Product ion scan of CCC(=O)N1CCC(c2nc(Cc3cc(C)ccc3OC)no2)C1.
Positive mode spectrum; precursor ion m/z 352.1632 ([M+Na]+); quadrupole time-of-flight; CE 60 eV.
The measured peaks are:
105.070 (100, C8H9+), 77.038 (25, C6H5+), 79.054 (24, C6H7+), 80.057 (13), 103.056 (11, C8H7+), 107.084 (9), 103.052 (9), 167.010 (2)
